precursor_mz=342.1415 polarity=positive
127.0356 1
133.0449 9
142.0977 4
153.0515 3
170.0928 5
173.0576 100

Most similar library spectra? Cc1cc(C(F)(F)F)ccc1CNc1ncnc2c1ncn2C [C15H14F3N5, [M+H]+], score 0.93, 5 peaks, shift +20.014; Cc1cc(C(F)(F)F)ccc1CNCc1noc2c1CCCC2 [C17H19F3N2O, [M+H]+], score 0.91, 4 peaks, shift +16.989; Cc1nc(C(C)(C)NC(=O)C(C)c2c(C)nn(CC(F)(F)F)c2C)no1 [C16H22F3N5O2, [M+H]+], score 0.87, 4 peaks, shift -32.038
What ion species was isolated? [M+H]+
Suggest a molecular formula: C16H18F3N3O2
Which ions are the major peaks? 173.0576 C9H8F3+, 170.0928 C7H12N3O2+, 153.0515 C9H7F2+, 142.0977 C6H12N3O+, 133.0449 C9H6F+
Resolved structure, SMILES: Cc1cc(C(F)(F)F)ccc1CN1CCN2C(=O)C(=O)NCC2C1
MS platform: Bruker timsTOF Pro 2
CE: 40 eV
Collision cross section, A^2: 183.6
